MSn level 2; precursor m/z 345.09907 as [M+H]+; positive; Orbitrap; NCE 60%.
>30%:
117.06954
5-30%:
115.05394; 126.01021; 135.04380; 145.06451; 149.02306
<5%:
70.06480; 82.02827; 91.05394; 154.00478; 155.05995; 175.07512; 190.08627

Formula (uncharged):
C18H17ClN2O3
SMILES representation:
O=C(Nc1ccccc1Cl)N1CCC(c2ccc3c(c2)OCO3)C1
